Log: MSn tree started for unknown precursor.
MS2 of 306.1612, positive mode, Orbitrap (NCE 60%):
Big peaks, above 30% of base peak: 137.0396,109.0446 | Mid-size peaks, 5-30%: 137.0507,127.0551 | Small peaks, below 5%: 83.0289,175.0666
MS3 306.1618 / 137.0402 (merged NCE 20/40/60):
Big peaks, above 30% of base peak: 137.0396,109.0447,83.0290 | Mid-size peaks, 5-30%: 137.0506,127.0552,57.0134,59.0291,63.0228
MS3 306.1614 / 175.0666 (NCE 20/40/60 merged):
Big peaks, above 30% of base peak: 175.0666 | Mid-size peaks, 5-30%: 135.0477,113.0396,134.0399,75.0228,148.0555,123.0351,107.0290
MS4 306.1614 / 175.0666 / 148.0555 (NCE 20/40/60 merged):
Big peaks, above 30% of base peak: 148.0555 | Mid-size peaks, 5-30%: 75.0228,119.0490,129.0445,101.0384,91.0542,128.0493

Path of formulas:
C16H21FN3O2+, minus C8H15N3O gives C8H6FO+
C16H21FN3O2+, minus C6H13NO2 gives C10H8FN2+, minus CHN gives C9H7FN+
- Adduct: [M+H]+
- Molecular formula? C16H20FN3O2
- Top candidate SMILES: O=C(NC1CC1)N1CCN(C(=O)c2ccc(C)c(F)c2)CC1
